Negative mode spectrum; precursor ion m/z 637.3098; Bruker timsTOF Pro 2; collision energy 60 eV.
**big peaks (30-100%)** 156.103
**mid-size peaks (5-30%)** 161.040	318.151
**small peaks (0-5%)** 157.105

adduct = [2M-H]-
formula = C18H22FNO3
fragments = 318.151 C18H21FNO3-, 161.040 C10H6FO-, 156.103 C8H14NO2-
smiles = O=C(O)CCC1CCCN(C(=O)CC=Cc2ccc(F)cc2)C1
